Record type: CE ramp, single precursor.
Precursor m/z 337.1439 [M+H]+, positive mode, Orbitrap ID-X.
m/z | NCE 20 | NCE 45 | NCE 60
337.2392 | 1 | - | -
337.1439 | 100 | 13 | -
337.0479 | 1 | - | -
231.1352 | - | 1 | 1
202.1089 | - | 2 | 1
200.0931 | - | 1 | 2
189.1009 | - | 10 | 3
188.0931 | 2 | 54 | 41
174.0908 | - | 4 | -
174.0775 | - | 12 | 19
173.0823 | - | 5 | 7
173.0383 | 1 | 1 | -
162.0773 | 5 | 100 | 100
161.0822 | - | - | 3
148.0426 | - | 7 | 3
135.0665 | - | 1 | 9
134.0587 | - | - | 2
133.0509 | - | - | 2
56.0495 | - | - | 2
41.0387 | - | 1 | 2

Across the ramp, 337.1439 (C14H21N6O2S+) is the base peak at the low end and 162.0773 (C7H8N5+) at the high end.
1. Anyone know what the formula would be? C14H20N6O2S
2. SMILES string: CN(CC1CN(c2ncnc3ncn(C)c23)C1)S(=O)(=O)C1CC1
3. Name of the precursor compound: N-methyl-N-{[1-(7-methyl-7H-purin-6-yl)azetidin-3-yl]methyl}cyclopropanesulfonamide
